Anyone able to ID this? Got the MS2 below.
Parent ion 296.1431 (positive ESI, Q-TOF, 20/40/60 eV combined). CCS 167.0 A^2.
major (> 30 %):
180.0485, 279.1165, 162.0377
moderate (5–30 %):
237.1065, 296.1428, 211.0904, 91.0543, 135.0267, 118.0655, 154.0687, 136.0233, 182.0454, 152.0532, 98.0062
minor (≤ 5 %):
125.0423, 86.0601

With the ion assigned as [M+H]+, the free molecule has mass 296.1431 - 1.0073 = 295.1358.
10 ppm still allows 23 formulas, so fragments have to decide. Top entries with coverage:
C12H15F2N7 +0.4 ppm, 62%
C14H21N3O2S +1.3 ppm, 95%
C9H16F3N7O -3.5 ppm, 65%
C9H22ClN7S +4.2 ppm, 66%
C11H19F2N3O4 +5.0 ppm, 31%
Final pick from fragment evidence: C14H21N3O2S, at +1.3 ppm, RDBE 6.
Identify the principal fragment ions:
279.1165 C14H19N2O2S+, loss of ammonia (H3N)
237.1065 C12H17N2OS+, loss of C2H5NO
211.0904 C10H15N2OS+, loss of C4H7NO
180.0485 C9H10NOS+, loss of C5H12N2O
162.0377 C9H8NS+, loss of C5H14N2O2
154.0687 C8H12NS+, loss of C6H10N2O2
152.0532 C8H10NS+, loss of C6H12N2O2
136.0233 C7H6NS+, loss of C7H16N2O2
135.0267 C8H7S+, loss of C6H15N3O2
Substructure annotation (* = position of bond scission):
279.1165 *C(=O)CC(C)N(C)C(=O)c1scnc1C1CCCC1
237.1065 *C(C)N(C)C(=O)c1scnc1C1CCCC1
211.0904 *N(C)C(=O)c1scnc1C1CCCC1
180.0485 *C(=O)c1scnc1C1CCCC1
The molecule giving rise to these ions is CC(CC(N)=O)N(C)C(=O)c1scnc1C1CCCC1 (C14H21N3O2S).
Stereochemistry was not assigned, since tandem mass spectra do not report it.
